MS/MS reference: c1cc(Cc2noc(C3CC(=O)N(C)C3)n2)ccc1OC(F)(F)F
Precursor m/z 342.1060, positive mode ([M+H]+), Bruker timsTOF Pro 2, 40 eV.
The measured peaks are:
68.995=2,70.065=4,98.060=24,109.045=11,175.037=100,190.048=2,217.058=10
CCS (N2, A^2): 175.2
